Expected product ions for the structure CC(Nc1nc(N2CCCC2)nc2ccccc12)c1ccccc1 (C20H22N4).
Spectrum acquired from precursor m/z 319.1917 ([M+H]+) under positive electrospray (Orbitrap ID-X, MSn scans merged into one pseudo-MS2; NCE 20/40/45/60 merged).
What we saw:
m/z;Rel. Int.;ion
51.0230;130;C4H3+
105.0698;382;C8H9+
144.0557;363;C8H6N3+
161.0822;140;
173.0823;441;C9H9N4+
196.0870;283;C12H10N3+
197.0823;148;C11H9N4+
198.0902;141;C11H10N4+
198.1026;136;C12H12N3+
213.1138;435;C12H13N4+
215.1293;1000;C12H15N4+
